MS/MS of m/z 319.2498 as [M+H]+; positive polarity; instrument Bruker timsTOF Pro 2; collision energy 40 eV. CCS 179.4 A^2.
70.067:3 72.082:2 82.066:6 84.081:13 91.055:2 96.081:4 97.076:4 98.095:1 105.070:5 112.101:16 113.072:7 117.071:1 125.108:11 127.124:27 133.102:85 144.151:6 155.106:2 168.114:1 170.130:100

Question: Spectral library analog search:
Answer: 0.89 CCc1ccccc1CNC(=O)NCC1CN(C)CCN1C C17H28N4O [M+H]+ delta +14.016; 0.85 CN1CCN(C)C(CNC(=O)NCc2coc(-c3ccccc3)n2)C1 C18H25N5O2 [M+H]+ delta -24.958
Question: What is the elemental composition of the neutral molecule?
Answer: C18H30N4O
Question: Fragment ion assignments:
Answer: 170.130 C8H16N3O+, 133.102 C10H13+, 127.124 C7H15N2+, 112.101 C6H12N2+, 84.081 C5H10N+
Question: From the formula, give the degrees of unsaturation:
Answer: 6
Question: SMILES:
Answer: Cc1cc(C)c(CNC(=O)NCC2CN(C)CCN2C)c(C)c1
